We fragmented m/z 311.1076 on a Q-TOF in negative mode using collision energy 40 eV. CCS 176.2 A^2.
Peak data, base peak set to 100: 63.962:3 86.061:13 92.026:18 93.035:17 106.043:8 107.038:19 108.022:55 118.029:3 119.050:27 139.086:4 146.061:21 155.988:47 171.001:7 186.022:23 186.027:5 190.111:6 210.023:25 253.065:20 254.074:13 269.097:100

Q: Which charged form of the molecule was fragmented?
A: [M-H]-
Q: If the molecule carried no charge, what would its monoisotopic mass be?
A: 312.1144
Q: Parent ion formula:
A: C14H19N2O4S-
Q: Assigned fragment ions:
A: 269.097 C12H17N2O3S-; 210.023 C9H8NO3S-; 155.988 C6H4O3S-
Q: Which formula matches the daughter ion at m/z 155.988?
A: C6H4O3S-
Q: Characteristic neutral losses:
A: C2H2O (ketene) to 269.097
Q: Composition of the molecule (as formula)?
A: C14H20N2O4S
Q: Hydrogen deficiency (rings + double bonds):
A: 6
Q: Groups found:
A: amide, methoxy, sulfonamide, benzene ring, piperidine
Q: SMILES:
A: COc1ccc(S(=O)(=O)NC2CCN(C(C)=O)CC2)cc1
